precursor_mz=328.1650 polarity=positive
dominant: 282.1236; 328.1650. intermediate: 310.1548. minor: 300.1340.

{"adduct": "[M+H]+", "neutral_mass": "327.1583", "candidate_formulas": "C13H22ClN7O (+0.9 ppm), C18H21N3O3 (-1.7 ppm), C13H30ClN3S2 (+2.3 ppm), C10H23ClFN7O2 (-2.6 ppm), C11H26FN5OS2 (+4.4 ppm); 19 CHNOPSFCl formulas within 5 ppm", "formula": "C18H21N3O3", "fragments": "310.1548 C18H20N3O2+, 282.1236 C16H16N3O2+", "groups": "amide, benzene ring, pyrimidine", "smiles": "CCOc1ccccc1NC(=O)c1cc(C2CCOCC2)ncn1", "name": "N-(2-Ethoxyphenyl)-6-(oxan-4-yl)pyrimidine-4-carboxamide", "instrument": "Orbitrap ID-X", "collision_energy": "NCE 20"}
